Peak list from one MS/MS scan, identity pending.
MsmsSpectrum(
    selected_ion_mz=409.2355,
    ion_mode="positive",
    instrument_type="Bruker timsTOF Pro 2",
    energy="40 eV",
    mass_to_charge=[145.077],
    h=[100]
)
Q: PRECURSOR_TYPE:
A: [M+H]+
Q: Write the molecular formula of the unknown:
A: C22H28N6O2
Q: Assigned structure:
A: N(Cc1cnc2cc(C)ccn12)CC1CCn2ncc(C(=O)N3CCOCC3)c2C1
